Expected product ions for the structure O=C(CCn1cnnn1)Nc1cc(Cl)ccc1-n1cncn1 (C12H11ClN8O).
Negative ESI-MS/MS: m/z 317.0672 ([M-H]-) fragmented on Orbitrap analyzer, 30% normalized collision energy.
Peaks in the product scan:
peaks <- data.frame(mz = c(69.0201, 166.0170, 193.0278, 289.0604, 317.0666),
  int = c(862, 312, 999, 22, 96),
  assignment = c("CHN4-", NA, "C8H6ClN4-", NA, "C12H10ClN8O-"))
